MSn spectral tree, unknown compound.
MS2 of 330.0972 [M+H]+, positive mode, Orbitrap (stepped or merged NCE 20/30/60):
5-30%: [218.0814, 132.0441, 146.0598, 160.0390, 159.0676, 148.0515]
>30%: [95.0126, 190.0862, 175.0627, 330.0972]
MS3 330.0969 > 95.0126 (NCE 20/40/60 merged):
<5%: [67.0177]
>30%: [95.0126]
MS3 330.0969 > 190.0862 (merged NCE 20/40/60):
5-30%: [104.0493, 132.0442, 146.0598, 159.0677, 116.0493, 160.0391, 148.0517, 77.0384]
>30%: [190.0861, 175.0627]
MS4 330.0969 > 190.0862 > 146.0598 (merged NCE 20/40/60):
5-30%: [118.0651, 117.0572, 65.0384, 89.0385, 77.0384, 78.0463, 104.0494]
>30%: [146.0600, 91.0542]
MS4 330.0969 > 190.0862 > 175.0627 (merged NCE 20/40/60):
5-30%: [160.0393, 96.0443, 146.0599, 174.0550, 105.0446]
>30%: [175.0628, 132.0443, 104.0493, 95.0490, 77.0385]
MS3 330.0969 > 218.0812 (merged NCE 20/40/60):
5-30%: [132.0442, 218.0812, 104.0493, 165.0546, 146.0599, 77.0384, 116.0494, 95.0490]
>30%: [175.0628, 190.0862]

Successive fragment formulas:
C17H16NO6+ -(C12H13NO4)-> C5H3O2+
C17H16NO6+ -(C6H4O4)-> C11H12NO2+ -(C2H4O)-> C9H8NO+
C17H16NO6+ -(C6H4O4)-> C11H12NO2+ -(CH3)-> C10H9NO2+
C17H16NO6+ -(C5H4O3)-> C12H12NO3+
{"formula": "C17H15NO6", "smiles": "COc1ccc(-c2cc(COC(=O)c3ccco3)no2)cc1OC"}
